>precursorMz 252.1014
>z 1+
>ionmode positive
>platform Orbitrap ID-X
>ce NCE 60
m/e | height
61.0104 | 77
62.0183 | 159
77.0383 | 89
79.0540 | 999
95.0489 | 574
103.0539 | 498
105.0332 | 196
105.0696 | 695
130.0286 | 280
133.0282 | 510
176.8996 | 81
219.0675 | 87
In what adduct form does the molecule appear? [M+H-H2O]+
Determine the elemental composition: C16H15NO3
Can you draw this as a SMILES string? Cc1cccc(C)c1NC(=O)c1ccccc1C(=O)O
Assigned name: Ftaxilide
